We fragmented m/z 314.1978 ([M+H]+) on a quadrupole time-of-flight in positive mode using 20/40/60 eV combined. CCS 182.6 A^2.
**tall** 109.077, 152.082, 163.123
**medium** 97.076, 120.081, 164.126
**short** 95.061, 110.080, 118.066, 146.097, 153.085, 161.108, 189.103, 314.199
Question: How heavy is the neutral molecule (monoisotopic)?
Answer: 313.1903
Question: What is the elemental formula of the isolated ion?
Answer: C17H24N5O+
Question: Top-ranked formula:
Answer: C17H23N5O
Question: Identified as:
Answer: N-[(1,3-dimethyl-1H-pyrazol-5-yl)methyl]-4-phenylpiperazine-1-carboxamide
Question: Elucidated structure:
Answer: Cc1cc(CNC(=O)N2CCN(c3ccccc3)CC2)n(C)n1
